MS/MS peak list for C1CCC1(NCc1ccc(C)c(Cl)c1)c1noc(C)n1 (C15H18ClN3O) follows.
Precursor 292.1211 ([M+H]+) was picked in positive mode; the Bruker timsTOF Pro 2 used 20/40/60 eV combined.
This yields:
large [above 30% of base peak]:
139.0316
medium [5-30%]:
77.0395 103.0548 208.0894
CCS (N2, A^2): 170.7
